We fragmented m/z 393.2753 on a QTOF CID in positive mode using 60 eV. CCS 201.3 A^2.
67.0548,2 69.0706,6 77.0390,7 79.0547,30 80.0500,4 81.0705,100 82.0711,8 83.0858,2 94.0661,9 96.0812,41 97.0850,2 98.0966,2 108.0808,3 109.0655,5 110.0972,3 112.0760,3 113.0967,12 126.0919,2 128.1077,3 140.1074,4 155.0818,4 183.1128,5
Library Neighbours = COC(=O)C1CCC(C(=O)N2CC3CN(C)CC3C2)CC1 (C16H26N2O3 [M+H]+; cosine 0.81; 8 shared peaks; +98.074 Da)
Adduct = [M+H]+
Candidate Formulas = C22H36N2O4 (+1.3 ppm), C21H41ClO4 (-3.3 ppm), C22H39ClF2O (+5.8 ppm), C18H40N4OS2 (+9.4 ppm); 29 CHNOPSFCl formulas within 10 ppm
Formula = C22H36N2O4
Fragments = 96.0812 C6H10N+; 81.0705 C6H9+; 79.0547 C6H7+
Smiles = COC(C(=O)N1CCOC2(CCN(C(=O)C(C)C3CC3)CC2)C1)C1CCCC1
